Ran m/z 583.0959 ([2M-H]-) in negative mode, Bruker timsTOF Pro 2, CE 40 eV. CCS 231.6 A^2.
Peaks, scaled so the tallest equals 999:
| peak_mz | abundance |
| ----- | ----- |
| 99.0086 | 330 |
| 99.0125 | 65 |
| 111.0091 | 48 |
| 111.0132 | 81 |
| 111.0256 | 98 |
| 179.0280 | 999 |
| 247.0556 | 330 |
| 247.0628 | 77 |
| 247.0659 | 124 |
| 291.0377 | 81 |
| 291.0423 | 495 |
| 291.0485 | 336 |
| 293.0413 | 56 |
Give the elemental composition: C13H12N2O4S. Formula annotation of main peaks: 179.0280 C8H7N2OS-, 111.0091 C5H3O3-, 99.0086 C4H3O3-. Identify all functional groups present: carboxylic acid, lactam, methoxy, benzene ring, thiazole. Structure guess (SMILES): COc1ccc2nc(N3CC(C(=O)O)CC3=O)sc2c1.
